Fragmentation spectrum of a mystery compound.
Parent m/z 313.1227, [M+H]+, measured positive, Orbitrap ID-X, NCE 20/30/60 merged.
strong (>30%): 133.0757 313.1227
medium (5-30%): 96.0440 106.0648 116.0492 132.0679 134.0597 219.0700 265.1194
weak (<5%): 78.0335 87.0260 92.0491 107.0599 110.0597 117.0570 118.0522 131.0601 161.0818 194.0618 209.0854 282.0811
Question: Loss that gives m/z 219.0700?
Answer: C5H6N2
Question: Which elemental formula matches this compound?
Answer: C15H16N6S
Question: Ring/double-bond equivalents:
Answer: 11
Question: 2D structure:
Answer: C1(N(C)c2nc(SC)ncc2C#N)CN(c2ccccn2)C1
